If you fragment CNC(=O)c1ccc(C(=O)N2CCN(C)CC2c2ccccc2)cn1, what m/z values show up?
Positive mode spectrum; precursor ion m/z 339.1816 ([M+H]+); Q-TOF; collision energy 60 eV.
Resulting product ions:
ProductMz | intensity
----- | -----
106.029 | 100
163.051 | 95
108.045 | 92
80.050 | 85
135.056 | 59
78.034 | 55
119.073 | 35
134.097 | 15
118.066 | 13
107.061 | 13
206.093 | 8
92.050 | 8
